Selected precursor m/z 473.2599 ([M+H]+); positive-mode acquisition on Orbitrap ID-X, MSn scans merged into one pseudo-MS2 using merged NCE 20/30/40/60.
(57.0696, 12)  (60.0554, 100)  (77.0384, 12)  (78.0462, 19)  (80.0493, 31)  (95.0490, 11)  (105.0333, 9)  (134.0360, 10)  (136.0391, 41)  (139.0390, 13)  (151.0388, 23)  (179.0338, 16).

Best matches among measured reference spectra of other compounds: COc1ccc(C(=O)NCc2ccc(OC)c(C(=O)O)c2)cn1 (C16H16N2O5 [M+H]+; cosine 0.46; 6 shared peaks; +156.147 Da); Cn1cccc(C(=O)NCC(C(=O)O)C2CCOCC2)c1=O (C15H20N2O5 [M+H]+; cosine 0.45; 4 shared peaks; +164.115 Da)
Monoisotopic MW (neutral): 472.2533
Composition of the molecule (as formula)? C21H36N4O8
Deduce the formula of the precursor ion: C21H37N4O8+
Deduced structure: CCCCCCCC(=O)OCC(O)C(OC)C1OC(C(=O)O)=CC(N=C(N)N)C1NC(C)=O
Which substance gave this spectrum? Laninamivir octanoate
